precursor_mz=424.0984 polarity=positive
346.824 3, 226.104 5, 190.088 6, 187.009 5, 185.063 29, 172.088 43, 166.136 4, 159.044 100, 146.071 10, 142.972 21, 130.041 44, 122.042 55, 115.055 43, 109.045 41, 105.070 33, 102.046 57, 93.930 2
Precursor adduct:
[M+Na]+
Possible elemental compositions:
C22H13F2N5O (+0.9 ppm), C15H21FN5O3PS (+1.3 ppm), C21H20FNO4S (-1.3 ppm), C14H25FNO7PS (+4.6 ppm), C12H22ClF5N3O2P (+8.3 ppm); 162 CHNOPSFCl formulas within 10 ppm
What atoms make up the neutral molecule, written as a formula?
C21H20FNO4S
Main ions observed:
159.044 C10H7O2+; 109.045 C7H6F+; 105.070 C8H9+; 102.046 C8H6+
The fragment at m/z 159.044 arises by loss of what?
C11H13FNNaO2S
Q: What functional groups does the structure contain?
amide, sulfone, benzene ring, furan, aryl fluoride
Write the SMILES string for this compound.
Cc1c(C(=O)N(Cc2ccccc2F)C2CCS(=O)(=O)C2)oc2ccccc12
Which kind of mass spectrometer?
Bruker timsTOF Pro 2
Collision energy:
60 eV
Collision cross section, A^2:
202.1
